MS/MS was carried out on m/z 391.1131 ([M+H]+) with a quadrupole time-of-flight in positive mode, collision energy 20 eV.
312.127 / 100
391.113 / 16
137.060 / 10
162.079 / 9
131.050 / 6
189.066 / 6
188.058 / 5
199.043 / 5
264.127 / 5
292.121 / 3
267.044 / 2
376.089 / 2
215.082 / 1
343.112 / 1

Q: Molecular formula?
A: C19H19FN2O4S
Q: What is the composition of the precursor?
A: C19H20FN2O4S+
Q: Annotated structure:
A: COc1cc(Cc2noc(C(F)Cc3ccccc3)n2)ccc1S(C)(=O)=O
